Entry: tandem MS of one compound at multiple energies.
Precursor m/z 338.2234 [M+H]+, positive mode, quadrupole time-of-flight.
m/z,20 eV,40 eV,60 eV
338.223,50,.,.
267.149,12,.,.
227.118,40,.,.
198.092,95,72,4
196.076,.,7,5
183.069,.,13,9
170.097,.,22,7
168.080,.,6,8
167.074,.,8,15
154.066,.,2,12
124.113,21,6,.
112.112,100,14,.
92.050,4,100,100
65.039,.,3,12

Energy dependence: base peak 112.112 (C7H14N+) at low CE -> 92.050 (C6H6N+) at high CE.
- Formula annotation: C21H27N3O
- Propose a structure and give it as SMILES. c1cncc(COc2ccccc2CNCC2CCN(C3CC3)C2)c1
